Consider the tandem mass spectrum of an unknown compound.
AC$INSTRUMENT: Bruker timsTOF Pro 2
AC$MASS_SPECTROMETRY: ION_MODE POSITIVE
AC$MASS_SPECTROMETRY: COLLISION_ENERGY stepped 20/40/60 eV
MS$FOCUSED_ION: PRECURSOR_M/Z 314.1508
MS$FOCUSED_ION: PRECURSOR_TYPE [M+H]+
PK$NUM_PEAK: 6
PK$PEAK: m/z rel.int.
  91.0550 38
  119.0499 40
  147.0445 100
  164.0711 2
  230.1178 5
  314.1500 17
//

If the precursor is [M+H]+, then M = 314.1508 - 1.0073 = 313.1435 Da.
Filtering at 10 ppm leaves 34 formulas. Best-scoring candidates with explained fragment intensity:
C10H19N9OS +0.6 ppm, 100%
C17H19N3O3 +2.8 ppm, 100%
C12H20ClN7O +5.5 ppm, 100%
C11H20N7O2P +6.1 ppm, 100%
Coverage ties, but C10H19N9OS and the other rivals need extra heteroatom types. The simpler C17H19N3O3 is right (+2.8 ppm; RDBE 10).
Main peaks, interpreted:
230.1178 C14H16NO2+, loss of C3H4N2O
147.0445 C9H7O2+, loss of C8H13N3O
119.0499 C8H7O+, loss of C9H13N3O2
91.0550 C7H7+, loss of C10H13N3O3; benzyl/tropylium
Annotated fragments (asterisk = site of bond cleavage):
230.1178 *C1CCCC1NC(=O)c1ccc2c(c1)COC2
147.0445 *C(=O)c1ccc2c(c1)COC2
119.0499 *c1ccc2c(c1)COC2
Our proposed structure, O=C(NC1CCCC1Oc1cn[nH]c1)c1ccc2c(c1)COC2, matches the formula C17H19N3O3.
